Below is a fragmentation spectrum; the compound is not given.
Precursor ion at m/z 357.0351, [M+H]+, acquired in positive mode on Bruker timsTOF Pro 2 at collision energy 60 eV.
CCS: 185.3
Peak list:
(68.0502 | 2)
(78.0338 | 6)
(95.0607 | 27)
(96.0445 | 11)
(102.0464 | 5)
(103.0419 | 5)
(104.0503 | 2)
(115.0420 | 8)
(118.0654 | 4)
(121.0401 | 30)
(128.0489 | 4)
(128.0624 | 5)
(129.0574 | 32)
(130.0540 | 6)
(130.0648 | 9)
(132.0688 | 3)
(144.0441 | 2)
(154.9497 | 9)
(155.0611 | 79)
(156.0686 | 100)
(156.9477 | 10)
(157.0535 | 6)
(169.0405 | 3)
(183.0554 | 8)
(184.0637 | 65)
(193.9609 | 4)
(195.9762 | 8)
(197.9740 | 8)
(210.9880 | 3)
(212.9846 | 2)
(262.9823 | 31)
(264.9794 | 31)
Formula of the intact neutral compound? C16H13BrN4O
What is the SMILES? Cc1c(C(=O)Nc2cccnc2)cnn1-c1ccc(Br)cc1
